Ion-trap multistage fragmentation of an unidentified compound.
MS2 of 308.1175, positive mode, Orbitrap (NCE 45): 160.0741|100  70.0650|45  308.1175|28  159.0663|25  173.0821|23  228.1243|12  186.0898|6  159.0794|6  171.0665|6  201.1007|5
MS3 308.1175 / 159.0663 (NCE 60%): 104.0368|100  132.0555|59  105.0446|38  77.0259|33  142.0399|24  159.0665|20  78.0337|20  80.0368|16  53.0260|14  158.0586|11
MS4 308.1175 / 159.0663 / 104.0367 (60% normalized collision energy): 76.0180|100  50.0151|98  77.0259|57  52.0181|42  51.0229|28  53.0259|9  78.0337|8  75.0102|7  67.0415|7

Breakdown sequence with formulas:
C13H18N5O2S+, minus C5H11NO2S gives C8H7N4+
In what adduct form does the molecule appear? [M+H]+
Neutral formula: C13H17N5O2S
Structure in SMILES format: CN(C1CCN(c2ncnc3ncccc23)C1)S(C)(=O)=O
